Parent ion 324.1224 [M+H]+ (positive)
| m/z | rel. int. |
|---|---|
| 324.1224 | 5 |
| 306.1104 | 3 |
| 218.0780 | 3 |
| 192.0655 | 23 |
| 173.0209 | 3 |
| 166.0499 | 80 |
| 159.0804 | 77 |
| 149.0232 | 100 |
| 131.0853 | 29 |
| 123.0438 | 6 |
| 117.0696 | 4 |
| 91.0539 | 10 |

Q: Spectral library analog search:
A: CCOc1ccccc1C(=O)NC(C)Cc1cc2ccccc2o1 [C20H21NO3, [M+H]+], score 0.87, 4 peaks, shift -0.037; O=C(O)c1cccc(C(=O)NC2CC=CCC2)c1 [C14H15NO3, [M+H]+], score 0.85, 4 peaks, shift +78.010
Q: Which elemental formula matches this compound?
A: C19H17NO4
Q: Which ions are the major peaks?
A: 192.0655 C10H10NO3+; 166.0499 C8H8NO3+; 159.0804 C11H11O+; 149.0232 C8H5O3+; 131.0853 C10H11+
Q: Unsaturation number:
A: 12
Q: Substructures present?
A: amide, benzene ring, furan
Q: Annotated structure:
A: CC(Cc1cc2ccccc2o1)NC(=O)c1ccc2c(c1)OCO2
Q: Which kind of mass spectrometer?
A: Orbitrap ID-X
Q: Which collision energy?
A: stepped or merged NCE 20/30/60
